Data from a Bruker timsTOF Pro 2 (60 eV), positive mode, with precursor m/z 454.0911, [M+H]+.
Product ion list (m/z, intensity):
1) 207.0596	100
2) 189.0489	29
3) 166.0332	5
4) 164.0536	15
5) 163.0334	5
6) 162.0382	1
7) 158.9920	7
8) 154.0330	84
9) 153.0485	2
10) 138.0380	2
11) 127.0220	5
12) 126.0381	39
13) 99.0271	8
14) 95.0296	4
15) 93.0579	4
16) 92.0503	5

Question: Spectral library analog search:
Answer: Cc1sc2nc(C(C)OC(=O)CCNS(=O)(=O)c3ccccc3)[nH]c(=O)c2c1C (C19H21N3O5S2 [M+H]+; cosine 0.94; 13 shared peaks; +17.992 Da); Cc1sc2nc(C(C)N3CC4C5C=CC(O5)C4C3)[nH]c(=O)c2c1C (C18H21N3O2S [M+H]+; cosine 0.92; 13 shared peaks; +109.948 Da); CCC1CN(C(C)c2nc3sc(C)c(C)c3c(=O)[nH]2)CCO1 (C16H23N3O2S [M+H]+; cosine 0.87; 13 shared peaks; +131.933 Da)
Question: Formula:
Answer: C19H20FN3O5S2
Question: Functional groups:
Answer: ester; sulfonamide; benzene ring; thiophene; pyrimidine; aryl fluoride
Question: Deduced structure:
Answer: Cc1sc2nc(C(C)OC(=O)CCNS(=O)(=O)c3ccccc3F)[nH]c(=O)c2c1C
